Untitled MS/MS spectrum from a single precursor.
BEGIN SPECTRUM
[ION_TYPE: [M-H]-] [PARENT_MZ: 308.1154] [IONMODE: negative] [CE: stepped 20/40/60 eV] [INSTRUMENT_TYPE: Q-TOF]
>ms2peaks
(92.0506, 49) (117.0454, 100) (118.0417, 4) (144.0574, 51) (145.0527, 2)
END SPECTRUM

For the [M-H]- case the neutral comes to 308.1154 + 1.0073 = 309.1227 Da.
30 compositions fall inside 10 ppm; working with C16H15N5O2 (+0.3 ppm; RDBE 12).
Going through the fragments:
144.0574 C8H6N3-, loss of C8H8N2O2
117.0454 C7H5N2-, loss of C9H9N3O2
92.0506 C6H6N-, loss of C10H8N4O2
Structural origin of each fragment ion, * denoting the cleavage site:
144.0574 *c1cnn(-c2ccccc2)n1
92.0506 *Cc1ccc(*)nc1
Identity: N-[(6-methoxypyridin-3-yl)methyl]-2-phenyl-2H-1,2,3-triazole-4-carboxamide, C16H15N5O2, structure COc1ccc(CNC(=O)c2cnn(-c3ccccc3)n2)cn1.
